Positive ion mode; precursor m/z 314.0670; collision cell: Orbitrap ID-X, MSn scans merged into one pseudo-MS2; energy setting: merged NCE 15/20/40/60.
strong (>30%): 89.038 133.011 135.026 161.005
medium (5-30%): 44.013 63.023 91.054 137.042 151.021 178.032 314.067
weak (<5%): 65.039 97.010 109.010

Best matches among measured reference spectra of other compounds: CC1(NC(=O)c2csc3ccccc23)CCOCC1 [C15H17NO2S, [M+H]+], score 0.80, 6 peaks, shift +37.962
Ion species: [M+H]+
MolecularFormula: C17H15NOS2
Propose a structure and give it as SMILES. c1c(C(=O)NCC2(c3ccsc3)CC2)sc2ccccc12
